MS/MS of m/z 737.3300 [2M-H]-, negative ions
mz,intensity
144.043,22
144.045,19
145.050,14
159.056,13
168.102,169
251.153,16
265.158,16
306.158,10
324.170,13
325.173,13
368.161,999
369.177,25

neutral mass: 369.1689
formula: C20H23N3O4
fragments: 368.161 C20H22N3O4-, 168.102 C9H14NO2-
rdbe: 11
smiles: Cc1nn(CC(=O)N2C(C(=O)O)CC3CCCCC32)c(=O)c2ccccc12
instrument: Bruker timsTOF Pro 2
collision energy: 20/40/60 eV combined
ccs: 256.1
